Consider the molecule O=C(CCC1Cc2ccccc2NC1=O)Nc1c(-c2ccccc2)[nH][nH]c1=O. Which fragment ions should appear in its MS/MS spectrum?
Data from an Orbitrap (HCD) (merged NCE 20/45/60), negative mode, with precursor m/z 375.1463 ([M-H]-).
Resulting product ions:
dominant at m/z 375.1462, 174.0667, 146.0605, 118.0657.
intermediate at m/z 228.0772, 216.0771, 172.0759, 160.0764, 158.0606, 147.0446, 144.0449, 101.0392, 70.0292, 58.0293, 41.9981.
minor at m/z 200.0707, 44.9978.
